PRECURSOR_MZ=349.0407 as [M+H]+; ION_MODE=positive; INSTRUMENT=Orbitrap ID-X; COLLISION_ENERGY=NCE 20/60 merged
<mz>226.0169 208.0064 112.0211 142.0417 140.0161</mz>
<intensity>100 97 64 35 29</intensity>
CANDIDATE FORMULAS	C16H13ClN2O3S (-0.3 ppm), C12H17ClF3O2PS (+1.9 ppm), C16H11Cl2FN4 (-3.0 ppm), C19H6F2N2O3 (-3.5 ppm), C11H7F3N4O6 (+4.8 ppm); 69 CHNOPSFCl formulas within 5 ppm
FORMULA	C16H13ClN2O3S
PRECURSOR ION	C16H14ClN2O3S+
RDBE	11
SMILES	Cc1ccc(NC(=O)c2c(O)c3sccc3n(C)c2=O)c(Cl)c1
